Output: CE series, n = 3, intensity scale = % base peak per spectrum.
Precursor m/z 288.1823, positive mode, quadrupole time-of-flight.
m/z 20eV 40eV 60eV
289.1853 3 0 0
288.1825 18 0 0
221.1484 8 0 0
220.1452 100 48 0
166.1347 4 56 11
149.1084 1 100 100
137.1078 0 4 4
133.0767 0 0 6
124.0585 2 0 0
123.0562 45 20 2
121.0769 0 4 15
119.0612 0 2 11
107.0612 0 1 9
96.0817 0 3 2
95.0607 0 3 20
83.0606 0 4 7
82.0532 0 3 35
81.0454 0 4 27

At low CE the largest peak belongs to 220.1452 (C12H18N3O+); by high CE, 149.1084 (C9H13N2+) is largest.
1. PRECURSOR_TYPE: [M+H]+
2. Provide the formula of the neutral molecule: C15H21N5O
3. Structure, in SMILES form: O=C(CCn1cccn1)N1CCC(Cc2ncc[nH]2)CC1
4. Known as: 1-{4-[(1H-imidazol-2-yl)methyl]piperidin-1-yl}-3-(1H-pyrazol-1-yl)propan-1-one
